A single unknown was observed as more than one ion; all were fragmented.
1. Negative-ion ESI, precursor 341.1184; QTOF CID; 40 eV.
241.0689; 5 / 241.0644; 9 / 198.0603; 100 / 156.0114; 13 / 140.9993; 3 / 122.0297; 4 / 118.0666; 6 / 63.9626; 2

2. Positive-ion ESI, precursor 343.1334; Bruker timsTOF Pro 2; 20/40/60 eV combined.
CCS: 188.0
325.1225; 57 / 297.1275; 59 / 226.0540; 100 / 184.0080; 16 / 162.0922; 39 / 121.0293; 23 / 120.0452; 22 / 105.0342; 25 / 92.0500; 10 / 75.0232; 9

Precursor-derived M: 342.1257 from 341.1184 as [M-H]-, 342.1261 from 343.1334 as [M+H]+.
- Molecular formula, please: C15H22N2O5S
- Fragment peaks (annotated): from the [M-H]- precursor, 241.0644 C10H13N2O3S-, 198.0603 C9H12NO2S-, 156.0114 C6H6NO2S-, 122.0297 C3H8NO2S-, 118.0666 C8H8N-
- SMILES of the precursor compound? CC(C)NS(=O)(=O)c1ccc(C(=O)NCC(C)(C)C(=O)O)cc1
